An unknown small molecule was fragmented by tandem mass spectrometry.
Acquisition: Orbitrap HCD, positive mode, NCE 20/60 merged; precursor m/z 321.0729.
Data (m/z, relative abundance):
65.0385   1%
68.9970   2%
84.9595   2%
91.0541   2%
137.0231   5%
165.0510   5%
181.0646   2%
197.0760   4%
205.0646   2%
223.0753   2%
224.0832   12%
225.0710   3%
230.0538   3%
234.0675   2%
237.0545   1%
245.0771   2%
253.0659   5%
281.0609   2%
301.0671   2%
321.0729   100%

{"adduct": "[M+H]+", "neutral_mass": "320.0660", "precursor_ion": "C17H12F3O3+", "fragments": "253.0659 C16H10FO2+; 224.0832 C15H12O2+", "formula": "C17H11F3O3", "rdbe": "11", "groups": "phenol, benzene ring, trifluoromethyl", "smiles": "Cc1ccccc1-c1c(C(F)(F)F)oc2cc(O)ccc2c1=O"}
